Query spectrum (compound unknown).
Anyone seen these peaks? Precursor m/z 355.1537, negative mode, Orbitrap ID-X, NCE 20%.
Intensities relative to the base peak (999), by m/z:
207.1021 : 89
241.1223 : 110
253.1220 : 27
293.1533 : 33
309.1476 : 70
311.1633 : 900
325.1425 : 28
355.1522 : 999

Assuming [M-H]-, what neutral mass results? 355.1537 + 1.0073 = 356.1610 Da.
The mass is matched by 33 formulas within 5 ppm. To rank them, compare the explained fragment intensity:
C15H25N4O4P -1.0 ppm, 100%
C11H22F2N6O5 -2.8 ppm, 100%
C21H24O5 -3.9 ppm, 100%
C12H26FN4O5P -4.2 ppm, 100%
C13H26ClFN4O4 -4.7 ppm, 100%
Coverage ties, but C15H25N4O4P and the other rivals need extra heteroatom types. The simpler C21H24O5 is right (-3.9 ppm; RDBE 10).
The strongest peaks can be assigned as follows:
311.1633 C20H23O3-, loss of carbon dioxide (CO2)
309.1476 C20H21O3-, loss of formic acid (or H2O + CO) (CH2O2)
293.1533 C20H21O2-, loss of CH2O3
241.1223 C16H17O2-, loss of C5H6O3
207.1021 C12H15O3-, loss of C9H8O2
Chemical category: Phenylpropanoids and polyketides / Stilbenes
Taken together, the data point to C1c2c(OC)cc(CCc3ccccc3)c(C(=O)O)c2OC1C(C)(C)O (C21H24O5).
